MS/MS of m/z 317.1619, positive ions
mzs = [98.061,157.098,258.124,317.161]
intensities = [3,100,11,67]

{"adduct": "[M+H]+", "neutral_mass": "316.1535", "formula": "C16H20N4O3", "fragments": "258.124 C14H16N3O2+, 157.098 C7H13N2O2+", "smiles": "CNC(=O)C1CN(CC(=O)NCc2cccc(C#N)c2)CCO1", "instrument": "Bruker timsTOF Pro 2", "collision_energy": "20 eV", "ccs": "177.3"}
